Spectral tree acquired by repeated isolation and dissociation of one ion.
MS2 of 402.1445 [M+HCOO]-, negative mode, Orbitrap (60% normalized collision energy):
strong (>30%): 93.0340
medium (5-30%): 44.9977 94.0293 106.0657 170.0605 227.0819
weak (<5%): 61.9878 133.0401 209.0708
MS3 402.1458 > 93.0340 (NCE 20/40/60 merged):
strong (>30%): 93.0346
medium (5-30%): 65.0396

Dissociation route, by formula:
C23H20N3O4- -(C17H15N3O3)-> C6H5O-
Deduce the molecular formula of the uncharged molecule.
C22H19N3O2
Annotation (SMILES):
CN(Cc1cc2ccccc2[nH]1)C(=O)c1cnccc1Oc1ccccc1
